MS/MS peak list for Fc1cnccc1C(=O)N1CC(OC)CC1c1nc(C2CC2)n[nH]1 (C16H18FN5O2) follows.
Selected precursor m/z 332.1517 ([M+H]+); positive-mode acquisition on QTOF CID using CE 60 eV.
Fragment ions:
69.014 (8), 76.019 (16), 78.035 (12), 96.025 (82), 117.045 (3), 120.056 (4), 124.020 (100), 132.057 (3), 133.077 (3), 136.088 (5), 137.052 (2), 160.088 (6)
